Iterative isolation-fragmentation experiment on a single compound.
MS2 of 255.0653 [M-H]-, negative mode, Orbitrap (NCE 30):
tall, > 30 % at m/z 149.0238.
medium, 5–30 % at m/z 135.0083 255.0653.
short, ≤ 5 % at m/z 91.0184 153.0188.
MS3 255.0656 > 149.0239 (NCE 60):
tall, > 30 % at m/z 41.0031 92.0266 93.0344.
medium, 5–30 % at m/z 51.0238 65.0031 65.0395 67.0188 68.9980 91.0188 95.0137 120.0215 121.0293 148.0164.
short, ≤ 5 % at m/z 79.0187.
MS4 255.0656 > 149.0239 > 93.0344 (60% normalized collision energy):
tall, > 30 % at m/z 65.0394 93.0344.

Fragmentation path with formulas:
C15H11O4- -(C7H6O)-> C8H5O3- -(C2O2)-> C6H5O-
Empirical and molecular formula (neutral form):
C15H12O4
What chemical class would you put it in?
Phenylpropanoids and polyketides > Isoflavonoids > Isoflavans
Write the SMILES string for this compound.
C1Oc2cc(O)ccc2C(=O)C1c1ccc(O)cc1
State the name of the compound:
dihydrodaidzein
